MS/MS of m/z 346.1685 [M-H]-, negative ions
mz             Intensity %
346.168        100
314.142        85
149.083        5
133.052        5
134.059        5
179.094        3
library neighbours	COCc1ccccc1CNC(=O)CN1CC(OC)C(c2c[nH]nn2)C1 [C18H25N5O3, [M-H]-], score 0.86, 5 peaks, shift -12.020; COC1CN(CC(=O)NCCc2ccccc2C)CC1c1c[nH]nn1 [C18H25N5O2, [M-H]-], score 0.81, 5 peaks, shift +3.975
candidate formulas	C17H22FN5O2 (+0.1 ppm), C15H27FN3O3P (-4.7 ppm), C20H29NS2 (+4.7 ppm), C10H27FN5O5P (+6.9 ppm); 37 CHNOPSFCl formulas within 10 ppm
formula	C17H22FN5O2
fragments	314.142 C16H17FN5O-; 149.083 C7H9N4-; 134.059 C8H8NO-; 133.052 C6H5N4-
smiles	COC1CN(CC(=O)NCc2ccc(C)c(F)c2)CC1c1c[nH]nn1
instrument	Bruker timsTOF Pro 2
collision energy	20 eV
ccs	257.2
